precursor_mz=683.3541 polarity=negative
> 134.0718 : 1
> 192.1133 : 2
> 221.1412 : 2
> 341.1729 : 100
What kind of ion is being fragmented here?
[2M-H]-
What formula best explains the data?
C17H22N6O2
Which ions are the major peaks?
341.1729 C17H21N6O2-
Propose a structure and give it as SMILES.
C1(C2CN(C(=O)c3cnc(C)cn3)CC2c2nc(COC)n[nH]2)CC1
MS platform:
Bruker timsTOF Pro 2
Which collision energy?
stepped 20/40/60 eV
Collision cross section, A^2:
258.3
